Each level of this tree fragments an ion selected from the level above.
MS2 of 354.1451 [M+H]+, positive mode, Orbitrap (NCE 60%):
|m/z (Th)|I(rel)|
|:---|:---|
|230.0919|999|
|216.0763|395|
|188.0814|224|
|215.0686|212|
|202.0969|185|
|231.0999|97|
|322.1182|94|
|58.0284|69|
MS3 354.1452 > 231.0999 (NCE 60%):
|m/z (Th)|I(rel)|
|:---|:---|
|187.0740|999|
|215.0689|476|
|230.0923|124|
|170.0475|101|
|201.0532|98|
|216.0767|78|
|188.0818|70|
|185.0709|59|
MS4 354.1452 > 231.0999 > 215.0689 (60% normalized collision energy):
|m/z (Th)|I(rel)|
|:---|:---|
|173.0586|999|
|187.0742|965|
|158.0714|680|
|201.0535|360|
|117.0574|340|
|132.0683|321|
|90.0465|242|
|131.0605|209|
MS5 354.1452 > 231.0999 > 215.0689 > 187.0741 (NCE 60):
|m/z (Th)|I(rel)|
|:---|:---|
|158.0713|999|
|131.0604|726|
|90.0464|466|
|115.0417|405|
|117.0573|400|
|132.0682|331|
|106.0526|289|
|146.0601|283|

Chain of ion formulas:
C19H20N3O4+ -(C7H7O2)-> C12H13N3O2+ -(CH4)-> C11H9N3O2+ -(CO)-> C10H9N3O+
Q: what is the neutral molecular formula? C19H19N3O4
Any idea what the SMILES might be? COc1cccc(Oc2c(C)nc(N)nc2-c2ccc(OC)cc2O)c1
